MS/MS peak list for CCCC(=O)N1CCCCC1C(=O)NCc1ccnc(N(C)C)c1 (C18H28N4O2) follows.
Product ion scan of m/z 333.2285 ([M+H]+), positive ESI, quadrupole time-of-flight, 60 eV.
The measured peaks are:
major (>30%): 84.081 [C5H10N+]. moderate (5-30%): 136.094, 150.103 [C8H12N3+]. minor (<5%): 123.091 [C7H11N2+], 152.118 [C8H14N3+], 135.092 [C8H11N2+], 119.061 [C7H7N2+], 121.076 [C7H9N2+].
